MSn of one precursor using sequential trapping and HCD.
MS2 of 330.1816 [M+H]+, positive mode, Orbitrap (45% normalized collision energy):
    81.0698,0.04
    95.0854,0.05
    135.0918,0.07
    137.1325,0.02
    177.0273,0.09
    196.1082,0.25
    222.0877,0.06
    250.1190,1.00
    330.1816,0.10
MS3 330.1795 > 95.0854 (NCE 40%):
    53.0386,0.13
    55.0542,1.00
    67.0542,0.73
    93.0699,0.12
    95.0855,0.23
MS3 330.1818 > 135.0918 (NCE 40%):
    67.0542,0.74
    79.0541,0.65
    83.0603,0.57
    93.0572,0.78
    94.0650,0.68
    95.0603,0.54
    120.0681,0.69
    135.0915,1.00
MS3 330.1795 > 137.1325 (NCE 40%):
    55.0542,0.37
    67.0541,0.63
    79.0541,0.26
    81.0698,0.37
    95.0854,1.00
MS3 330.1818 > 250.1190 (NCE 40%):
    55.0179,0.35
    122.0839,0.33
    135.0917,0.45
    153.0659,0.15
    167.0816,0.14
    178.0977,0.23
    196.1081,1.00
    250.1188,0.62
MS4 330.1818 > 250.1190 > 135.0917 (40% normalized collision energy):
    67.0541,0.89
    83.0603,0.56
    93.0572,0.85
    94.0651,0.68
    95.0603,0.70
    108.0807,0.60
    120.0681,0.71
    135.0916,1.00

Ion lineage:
C18H24N3O3+ -(C11H13N3O3)-> C7H11+
C18H24N3O3+ -(C10H13NO3)-> C8H11N2+
C18H24N3O3+ -(C6H8)-> C12H16N3O3+ -(C4H5NO3)-> C8H11N2+
Q: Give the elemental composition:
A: C18H23N3O3
Q: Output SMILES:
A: Cn1cncc1C1CN(C(=O)C2CC3C=CC2CC3)CC1C(=O)O
